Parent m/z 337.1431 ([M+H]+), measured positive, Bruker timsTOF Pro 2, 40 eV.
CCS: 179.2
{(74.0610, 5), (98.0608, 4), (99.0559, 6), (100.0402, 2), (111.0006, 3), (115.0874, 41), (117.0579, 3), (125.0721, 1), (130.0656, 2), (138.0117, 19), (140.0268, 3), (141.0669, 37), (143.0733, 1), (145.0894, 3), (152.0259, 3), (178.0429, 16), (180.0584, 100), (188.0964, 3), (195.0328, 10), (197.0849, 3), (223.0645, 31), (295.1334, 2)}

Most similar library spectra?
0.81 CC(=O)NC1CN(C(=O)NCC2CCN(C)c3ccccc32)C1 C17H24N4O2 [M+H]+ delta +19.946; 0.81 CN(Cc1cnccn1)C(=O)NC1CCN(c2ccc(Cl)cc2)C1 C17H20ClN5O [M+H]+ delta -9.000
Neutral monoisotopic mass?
336.1353
Possible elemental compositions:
C16H21ClN4O2 (+1.5 ppm), C13H21FN2O7 (+7.6 ppm), C13H22ClF5N2 (-9.9 ppm); 63 CHNOPSFCl formulas within 10 ppm
Elemental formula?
C16H21ClN4O2
Fragment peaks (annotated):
223.0645 C11H12ClN2O+, 180.0584 C10H11ClN+, 141.0669 C6H9N2O2+, 138.0117 C7H5ClN+, 115.0874 C5H11N2O+
Best-matching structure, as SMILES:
CC(=O)NC1CN(C(=O)NC2CCN(c3ccc(Cl)cc3)C2)C1
